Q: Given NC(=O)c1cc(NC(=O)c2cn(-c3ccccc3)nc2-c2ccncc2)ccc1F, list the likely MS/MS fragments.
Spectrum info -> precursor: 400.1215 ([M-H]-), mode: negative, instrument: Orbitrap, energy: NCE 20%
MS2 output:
STRONG: 332.133,400.121 | MEDIUM: 41.998,179.026,220.087,357.115 | WEAK: 153.047
